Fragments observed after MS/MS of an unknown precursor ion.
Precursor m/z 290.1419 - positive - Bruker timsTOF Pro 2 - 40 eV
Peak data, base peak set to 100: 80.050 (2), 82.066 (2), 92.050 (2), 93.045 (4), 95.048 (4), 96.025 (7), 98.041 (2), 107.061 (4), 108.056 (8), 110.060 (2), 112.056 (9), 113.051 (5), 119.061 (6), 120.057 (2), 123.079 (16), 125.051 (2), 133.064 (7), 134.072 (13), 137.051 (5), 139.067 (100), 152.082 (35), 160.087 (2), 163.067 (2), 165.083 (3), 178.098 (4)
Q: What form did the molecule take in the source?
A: [M+H]+
Q: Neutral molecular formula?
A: C14H16FN5O
Q: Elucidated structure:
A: c1(N2CCN(c3nccc(CO)n3)CC2)ncccc1F
